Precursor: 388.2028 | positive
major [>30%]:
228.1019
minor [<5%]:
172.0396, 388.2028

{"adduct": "[M+H]+", "neutral_mass": "387.1947", "formula": "C24H25N3O2", "fragments": "228.1019 C14H14NO2+", "class": "Isoquinolones and derivatives", "smiles": "CC(C)Cn1cc(C(=O)NCCc2c[nH]c3ccccc23)c2ccccc2c1=O", "instrument": "Orbitrap ID-X", "collision_energy": "NCE 20"}
